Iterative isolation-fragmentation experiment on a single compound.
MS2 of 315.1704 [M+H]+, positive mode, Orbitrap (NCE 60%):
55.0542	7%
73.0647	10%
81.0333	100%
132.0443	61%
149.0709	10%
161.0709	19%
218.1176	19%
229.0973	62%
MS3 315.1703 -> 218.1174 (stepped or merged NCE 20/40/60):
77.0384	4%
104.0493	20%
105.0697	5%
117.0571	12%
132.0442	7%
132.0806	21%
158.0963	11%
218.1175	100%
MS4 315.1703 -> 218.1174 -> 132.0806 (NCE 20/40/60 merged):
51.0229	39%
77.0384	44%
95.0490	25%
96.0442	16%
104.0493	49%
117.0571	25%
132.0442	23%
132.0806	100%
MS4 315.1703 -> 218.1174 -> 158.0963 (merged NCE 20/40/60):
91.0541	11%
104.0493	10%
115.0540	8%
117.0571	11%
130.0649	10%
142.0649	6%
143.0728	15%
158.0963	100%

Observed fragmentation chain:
C18H23N2O3+ -(C5H7NO)-> C13H16NO2+ -(C4H6O2)-> C9H10N+
C18H23N2O3+ -(C5H7NO)-> C13H16NO2+ -(C2H4O2)-> C11H12N+
{"formula": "C18H22N2O3", "smiles": "COC1CCN(c2ccc(C(=O)NCc3ccco3)cc2)CC1"}
